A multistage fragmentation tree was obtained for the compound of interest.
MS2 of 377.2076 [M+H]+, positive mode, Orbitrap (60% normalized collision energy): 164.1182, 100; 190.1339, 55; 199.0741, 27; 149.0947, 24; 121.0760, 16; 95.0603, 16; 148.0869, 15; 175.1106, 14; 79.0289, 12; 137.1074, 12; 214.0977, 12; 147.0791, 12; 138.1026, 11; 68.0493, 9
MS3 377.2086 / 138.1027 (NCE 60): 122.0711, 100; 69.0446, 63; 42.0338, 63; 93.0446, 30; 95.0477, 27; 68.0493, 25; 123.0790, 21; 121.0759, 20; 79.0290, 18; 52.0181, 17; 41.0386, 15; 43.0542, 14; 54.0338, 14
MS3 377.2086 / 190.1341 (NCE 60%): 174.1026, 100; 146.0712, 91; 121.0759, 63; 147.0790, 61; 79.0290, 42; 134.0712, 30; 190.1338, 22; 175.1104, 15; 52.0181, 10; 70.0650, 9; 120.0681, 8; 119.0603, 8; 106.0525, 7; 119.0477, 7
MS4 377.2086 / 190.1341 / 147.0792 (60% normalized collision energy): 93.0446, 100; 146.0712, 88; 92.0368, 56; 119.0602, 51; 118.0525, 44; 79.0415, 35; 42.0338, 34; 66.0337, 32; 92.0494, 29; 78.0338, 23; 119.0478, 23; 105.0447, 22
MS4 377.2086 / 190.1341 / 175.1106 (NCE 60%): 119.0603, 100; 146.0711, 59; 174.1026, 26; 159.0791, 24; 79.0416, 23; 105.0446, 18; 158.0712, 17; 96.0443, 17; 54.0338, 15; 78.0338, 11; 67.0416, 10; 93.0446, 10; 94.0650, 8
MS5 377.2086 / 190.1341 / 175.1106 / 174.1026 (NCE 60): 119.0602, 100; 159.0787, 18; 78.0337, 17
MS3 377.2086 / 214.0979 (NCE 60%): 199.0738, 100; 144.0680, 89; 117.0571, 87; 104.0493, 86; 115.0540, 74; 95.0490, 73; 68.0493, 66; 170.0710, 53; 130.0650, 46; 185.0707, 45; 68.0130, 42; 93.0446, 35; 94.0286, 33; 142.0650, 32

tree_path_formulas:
C21H25N6O+, minus C14H13N3O gives C7H12N3+
C21H25N6O+, minus C10H9N3O gives C11H16N3+, minus C3H7 gives C8H9N3+
C21H25N6O+, minus C10H9N3O gives C11H16N3+, minus CH3 gives C10H13N3+, minus H gives C10H12N3+
C21H25N6O+, minus C9H13N3 gives C12H12N3O+
1. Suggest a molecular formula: C21H24N6O
2. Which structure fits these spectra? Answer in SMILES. c1(-c2ccccc2)n[nH]c(=O)cc1N1CCN(c2ccnc(C(C)C)n2)CC1
